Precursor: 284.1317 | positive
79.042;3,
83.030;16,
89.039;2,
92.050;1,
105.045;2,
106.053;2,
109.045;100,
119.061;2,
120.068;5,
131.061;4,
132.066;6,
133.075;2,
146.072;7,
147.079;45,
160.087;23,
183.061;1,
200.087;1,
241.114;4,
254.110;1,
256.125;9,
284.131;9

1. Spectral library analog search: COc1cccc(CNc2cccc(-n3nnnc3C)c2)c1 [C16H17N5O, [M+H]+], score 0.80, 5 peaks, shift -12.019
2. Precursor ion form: [M+H]+
3. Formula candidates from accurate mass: C15H14FN5 (+3.9 ppm), C11H19F2NO5 (+4.6 ppm), C12H18FN5S (-8.0 ppm), C11H23Cl2N3O (+9.2 ppm); 21 CHNOPSFCl formulas within 10 ppm
4. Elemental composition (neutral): C15H14FN5
5. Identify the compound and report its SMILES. c1ccc(F)c(CNc2cccc(-n3nnnc3C)c2)c1
6. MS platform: Bruker timsTOF Pro 2
7. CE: stepped 20/40/60 eV
